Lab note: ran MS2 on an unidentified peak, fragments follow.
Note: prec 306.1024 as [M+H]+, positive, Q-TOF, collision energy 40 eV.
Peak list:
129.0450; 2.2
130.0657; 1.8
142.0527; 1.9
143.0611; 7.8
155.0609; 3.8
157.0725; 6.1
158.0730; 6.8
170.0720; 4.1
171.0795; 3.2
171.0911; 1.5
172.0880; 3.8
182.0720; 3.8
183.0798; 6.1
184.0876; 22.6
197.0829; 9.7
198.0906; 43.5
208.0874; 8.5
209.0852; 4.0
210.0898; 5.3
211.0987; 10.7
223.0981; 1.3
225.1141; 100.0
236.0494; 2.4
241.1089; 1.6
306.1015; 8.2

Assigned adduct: [M+H]+. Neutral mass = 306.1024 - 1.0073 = 305.0951 Da.
48 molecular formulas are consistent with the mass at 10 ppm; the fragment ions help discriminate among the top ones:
C13H15N5O2S +1.6 ppm, 100%
C10H16FN5O3S -2.2 ppm, 98%
C11H17FN3O4P +3.5 ppm, 97%
C10H13F2N5O4 +5.1 ppm, 96%
Note: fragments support C13H15N5O2S best. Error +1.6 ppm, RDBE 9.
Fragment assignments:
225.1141 C13H13N4+, loss of H3NO2S
211.0987 C12H11N4+, loss of CH5NO2S
210.0898 C12H10N4+, loss of CH6NO2S
208.0874 C13H10N3+, loss of H6N2O2S
197.0829 C11H9N4+, loss of C2H7NO2S
184.0876 C11H10N3+, loss of C2H6N2O2S
170.0720 C10H8N3+, loss of C3H8N2O2S
Fragment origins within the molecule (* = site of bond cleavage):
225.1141 *CCNc1nc2cc(C)nn2c2ccccc12
211.0987 *CNc1nc2cc(C)nn2c2ccccc12
210.0898 *CNc1nc2cc(C)nn2c2ccccc12
197.0829 *Nc1nc2cc(C)nn2c2ccccc12
What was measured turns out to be Cc1cc2nc(NCCS(N)(=O)=O)c3ccccc3n2n1, i.e. C13H15N5O2S.
